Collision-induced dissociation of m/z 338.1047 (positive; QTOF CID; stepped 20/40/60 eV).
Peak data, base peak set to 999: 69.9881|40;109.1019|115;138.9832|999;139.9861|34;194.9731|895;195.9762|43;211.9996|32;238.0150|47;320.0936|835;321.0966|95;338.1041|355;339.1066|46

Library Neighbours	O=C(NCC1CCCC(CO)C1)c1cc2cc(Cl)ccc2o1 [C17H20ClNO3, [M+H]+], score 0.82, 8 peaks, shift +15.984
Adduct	[M+H]+
Neutral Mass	337.0959
Candidate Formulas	C14H18F3NO3S (+4.4 ppm), C18H21Cl2NO (-7.7 ppm), C11H20ClF4N3S (-8.4 ppm); 70 CHNOPSFCl formulas within 10 ppm
Formula	C14H18F3NO3S
Smiles	CC1(C)CC(O)CCN(C(=O)c2ccc(SC(F)(F)F)o2)C1
